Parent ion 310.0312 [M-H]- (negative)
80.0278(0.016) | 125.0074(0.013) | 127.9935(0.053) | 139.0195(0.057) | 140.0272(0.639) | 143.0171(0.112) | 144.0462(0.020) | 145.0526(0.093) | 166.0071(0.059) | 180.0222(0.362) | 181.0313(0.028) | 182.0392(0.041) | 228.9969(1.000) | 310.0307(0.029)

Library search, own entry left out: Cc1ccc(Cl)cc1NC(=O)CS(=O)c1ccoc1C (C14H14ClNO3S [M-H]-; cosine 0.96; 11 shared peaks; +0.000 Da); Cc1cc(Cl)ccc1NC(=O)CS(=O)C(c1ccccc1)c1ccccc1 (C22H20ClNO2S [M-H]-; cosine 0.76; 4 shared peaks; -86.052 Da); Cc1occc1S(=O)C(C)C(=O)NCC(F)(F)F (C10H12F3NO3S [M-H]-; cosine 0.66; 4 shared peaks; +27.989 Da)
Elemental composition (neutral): C14H14ClNO3S
Major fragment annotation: 180.0222 C9H7ClNO-, 143.0171 C6H7O2S-, 140.0272 C7H7ClN-
Name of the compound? N-(4-chloro-2-methylphenyl)-2-[(2-methylfuran-3-yl)sulfinyl]acetamide
Putative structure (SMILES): Cc1cc(Cl)ccc1NC(=O)CS(=O)c1ccoc1C
Instrument: Bruker timsTOF Pro 2
Which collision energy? 20/40/60 eV combined
Collision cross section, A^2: 167.4
